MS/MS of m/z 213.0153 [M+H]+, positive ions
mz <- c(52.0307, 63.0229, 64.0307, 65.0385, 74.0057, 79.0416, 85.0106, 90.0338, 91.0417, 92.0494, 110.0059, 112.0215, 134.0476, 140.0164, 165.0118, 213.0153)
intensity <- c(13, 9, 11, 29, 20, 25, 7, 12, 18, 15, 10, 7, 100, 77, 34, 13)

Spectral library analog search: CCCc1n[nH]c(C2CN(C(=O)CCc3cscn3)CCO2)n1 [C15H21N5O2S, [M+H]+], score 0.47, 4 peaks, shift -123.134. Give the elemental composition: C8H8N2OS2. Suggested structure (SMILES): CSC1=N[S+]([O-])c2ccccc2N1. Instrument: Orbitrap ID-X, MSn scans merged into one pseudo-MS2. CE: NCE 20/30/40/60 merged.
